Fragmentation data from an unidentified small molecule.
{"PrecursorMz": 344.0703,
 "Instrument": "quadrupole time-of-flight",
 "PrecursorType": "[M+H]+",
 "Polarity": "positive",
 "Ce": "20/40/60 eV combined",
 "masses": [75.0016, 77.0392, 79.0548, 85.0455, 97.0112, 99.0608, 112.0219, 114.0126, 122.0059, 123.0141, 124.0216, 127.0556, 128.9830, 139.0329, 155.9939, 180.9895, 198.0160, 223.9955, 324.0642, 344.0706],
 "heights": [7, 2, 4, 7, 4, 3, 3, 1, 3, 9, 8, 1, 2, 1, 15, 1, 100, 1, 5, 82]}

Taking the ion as [M+H]+, the neutral mass is 344.0703 - 1.0073 = 343.0630 Da.
Elemental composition C14H15F2N3OS2 (+1.6 ppm, RDBE 8), picked from 98 formulas within 10 ppm.
Explaining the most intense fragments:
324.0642 C14H15FN3OS2+, loss of hydrogen fluoride (FH)
99.0608 C6H8F+, loss of C8H8FN3OS2
97.0112 C5H5S+, loss of C9H11F2N3OS
85.0455 C5H6F+, loss of C9H10FN3OS2
Putative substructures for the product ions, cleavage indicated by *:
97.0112 *c1sccc1C
With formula C14H15F2N3OS2, the structure that explains the spectrum is Cc1ccsc1-c1nsc(NC(=O)CC2CCCC2(F)F)n1.
